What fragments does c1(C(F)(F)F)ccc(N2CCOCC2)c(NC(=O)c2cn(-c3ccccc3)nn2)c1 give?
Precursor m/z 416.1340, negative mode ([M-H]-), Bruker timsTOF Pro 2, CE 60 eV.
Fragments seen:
abundant, > 30 %: 116.050; 185.033 [C8H4F3N2-]; 198.039; 199.049 [C9H6F3N2-]; 300.076. less abundant, 5–30 %: 139.030; 185.038; 200.034 [C9H5F3NO-]; 200.038; 213.064 [C10H8F3N2-]; 225.027. low abundance, ≤ 5 %: 161.021; 176.032; 177.049; 200.028; 240.059.
